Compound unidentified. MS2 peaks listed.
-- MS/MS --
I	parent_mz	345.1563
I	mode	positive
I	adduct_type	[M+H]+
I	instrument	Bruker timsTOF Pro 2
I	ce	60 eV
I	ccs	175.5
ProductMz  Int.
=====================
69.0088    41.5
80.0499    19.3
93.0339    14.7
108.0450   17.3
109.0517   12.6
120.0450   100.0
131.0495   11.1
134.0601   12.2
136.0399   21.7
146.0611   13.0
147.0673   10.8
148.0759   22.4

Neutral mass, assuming [M+H]+: 345.1563 - 1.0073 = 344.1490 Da.
Candidate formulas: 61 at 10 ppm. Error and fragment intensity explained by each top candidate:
C10H20N10O2S -0.3 ppm, 100%
C17H20N4O4 +1.7 ppm, 100%
C14H21FN4O5 -1.7 ppm, 100%
Tied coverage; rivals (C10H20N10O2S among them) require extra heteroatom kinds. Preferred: C17H20N4O4, +1.7 ppm, RDBE 10.
Fragments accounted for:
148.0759 C9H10NO+, loss of C8H11N3O3
146.0611 C9H8NO+, loss of C8H13N3O3
136.0399 C7H6NO2+, loss of C10H15N3O2
120.0450 C7H6NO+, loss of C10H15N3O3
108.0450 C6H6NO+, loss of C11H15N3O3
93.0339 C6H5O+, loss of C11H16N4O3
80.0499 C5H6N+, loss of C12H15N3O4
Compound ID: 4-(1-ethyl-3-methyl-4-nitro-1H-pyrazole-5-carbonyl)-2,2-dimethyl-3,4-dihydro-2H-1,4-benzoxazine; molecular formula C17H20N4O4; SMILES CCn1nc(C)c([N+](=O)[O-])c1C(=O)N1CC(C)(C)Oc2ccccc21
